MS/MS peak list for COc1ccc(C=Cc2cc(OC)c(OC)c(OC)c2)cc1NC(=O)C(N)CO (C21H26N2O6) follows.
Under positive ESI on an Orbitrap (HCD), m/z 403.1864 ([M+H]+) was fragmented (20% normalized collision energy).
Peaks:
403.186 (7) (C21H27N2O6+)
316.154 (100) (C18H22NO4+)
148.075 (4) (C9H10NO+)
60.044 (20) (C2H6NO+)
